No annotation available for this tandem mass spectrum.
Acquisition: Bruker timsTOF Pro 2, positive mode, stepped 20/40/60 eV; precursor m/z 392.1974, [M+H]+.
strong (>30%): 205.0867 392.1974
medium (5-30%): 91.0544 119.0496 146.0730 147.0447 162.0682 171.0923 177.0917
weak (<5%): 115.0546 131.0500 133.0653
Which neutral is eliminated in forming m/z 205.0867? C11H13N3
What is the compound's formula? C23H25N3O3
Connectivity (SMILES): CC=Cc1cc(C(=O)N2CCCC2c2nc3ccccc3[nH]2)cc(OC)c1OC
Assigned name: 2-{1-[3,4-dimethoxy-5-(prop-1-en-1-yl)benzoyl]pyrrolidin-2-yl}-1H-1,3-benzodiazole
